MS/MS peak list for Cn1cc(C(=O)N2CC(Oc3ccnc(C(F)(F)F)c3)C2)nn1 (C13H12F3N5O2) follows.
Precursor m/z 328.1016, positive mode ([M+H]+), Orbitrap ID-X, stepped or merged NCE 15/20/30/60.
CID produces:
Product m/z;abundance;ion
42.0336;50;C2H4N+
68.0491;6;C4H6N+
82.0284;11;C4H4NO+
82.0648;6;
110.0346;13;C4H4N3O+
128.0451;85;
165.0769;100;C7H9N4O+
328.1015;28;C13H13F3N5O2+
